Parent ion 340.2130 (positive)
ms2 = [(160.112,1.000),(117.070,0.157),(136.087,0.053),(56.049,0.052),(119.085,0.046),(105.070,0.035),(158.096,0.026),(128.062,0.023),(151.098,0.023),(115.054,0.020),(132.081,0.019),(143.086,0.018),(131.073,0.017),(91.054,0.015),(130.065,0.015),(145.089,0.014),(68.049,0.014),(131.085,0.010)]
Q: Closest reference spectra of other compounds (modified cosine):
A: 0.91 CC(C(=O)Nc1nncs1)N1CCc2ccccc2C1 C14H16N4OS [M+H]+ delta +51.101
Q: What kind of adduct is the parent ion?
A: [M+H]+
Q: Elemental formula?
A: C19H25N5O
Q: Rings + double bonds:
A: 10
Q: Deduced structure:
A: Cc1nc2n(n1)CCCC2NC(=O)C(C)N1CCc2ccccc2C1
Q: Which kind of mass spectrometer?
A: Orbitrap ID-X
Q: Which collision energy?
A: 60% (normalized)
